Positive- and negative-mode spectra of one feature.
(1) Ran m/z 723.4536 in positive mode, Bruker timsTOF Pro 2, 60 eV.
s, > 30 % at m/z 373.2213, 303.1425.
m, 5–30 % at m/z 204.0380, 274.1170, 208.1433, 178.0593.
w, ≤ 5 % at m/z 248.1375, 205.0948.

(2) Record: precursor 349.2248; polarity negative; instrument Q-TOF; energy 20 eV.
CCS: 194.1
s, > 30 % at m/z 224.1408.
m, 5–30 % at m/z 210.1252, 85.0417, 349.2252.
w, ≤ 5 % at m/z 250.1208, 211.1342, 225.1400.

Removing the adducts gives 350.2322 from 723.4536 as [2M+Na]+, 350.2321 from 349.2248 as [M-H]-.
Formula: C18H30N4O3
Fragments: from the [M-H]- precursor, 250.1208 C12H16N3O3-; 224.1408 C11H18N3O2-; 210.1252 C10H16N3O2-; 85.0417 C3H5N2O-
Smiles: CCC(CC)c1cc(C(=O)NCCNC(=O)NC2CCCCC2)on1
